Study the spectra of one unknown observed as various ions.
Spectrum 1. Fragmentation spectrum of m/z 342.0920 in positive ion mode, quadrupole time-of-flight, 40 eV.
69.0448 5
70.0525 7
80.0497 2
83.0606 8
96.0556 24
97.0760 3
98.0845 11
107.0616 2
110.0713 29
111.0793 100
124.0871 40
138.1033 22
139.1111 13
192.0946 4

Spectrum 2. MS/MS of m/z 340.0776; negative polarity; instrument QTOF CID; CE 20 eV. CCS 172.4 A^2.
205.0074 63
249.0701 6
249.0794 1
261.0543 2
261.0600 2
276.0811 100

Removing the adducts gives 341.0847 from 342.0920 as [M+H]+, 341.0849 from 340.0776 as [M-H]-.
Suggest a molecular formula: C14H16FN3O4S. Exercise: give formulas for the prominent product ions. from the [M-H]- precursor, 276.0811 C13H14N3O2S-. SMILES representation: CC(C)c1nn(C)cc1NS(=O)(=O)c1cccc(C(=O)O)c1F.
